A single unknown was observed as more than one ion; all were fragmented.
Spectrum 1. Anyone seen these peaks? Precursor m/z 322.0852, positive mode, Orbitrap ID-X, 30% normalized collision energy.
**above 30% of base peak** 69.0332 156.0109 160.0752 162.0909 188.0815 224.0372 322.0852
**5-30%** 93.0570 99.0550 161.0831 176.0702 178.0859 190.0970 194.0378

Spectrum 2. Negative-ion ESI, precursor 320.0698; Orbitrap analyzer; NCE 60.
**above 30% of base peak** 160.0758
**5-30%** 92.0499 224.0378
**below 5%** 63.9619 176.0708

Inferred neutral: 321.0779 from 322.0852 as [M+H]+; 321.0771 from 320.0698 as [M-H]-
Formula	C14H15N3O4S
Fragments	from the [M-H]- precursor, 224.0378 C10H10NO3S-; 160.0758 C10H10NO-; 92.0499 C6H6N-
Smiles	O=C(Nc1ccc(S(=O)(=O)Nc2cc(C)on2)cc1)C1CC1
Name	N-(4-{[(5-methyl-3-isoxazolyl)amino]sulfonyl}phenyl)cyclopropanecarboxamide
